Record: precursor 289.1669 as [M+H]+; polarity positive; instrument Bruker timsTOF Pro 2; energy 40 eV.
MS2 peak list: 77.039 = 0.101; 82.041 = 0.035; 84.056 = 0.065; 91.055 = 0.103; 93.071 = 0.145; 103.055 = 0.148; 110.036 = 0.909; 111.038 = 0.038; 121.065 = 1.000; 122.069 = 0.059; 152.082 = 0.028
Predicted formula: C15H20N4O2
SMILES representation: CC(C)n1cc(NC(=O)NCCc2ccc(O)cc2)cn1
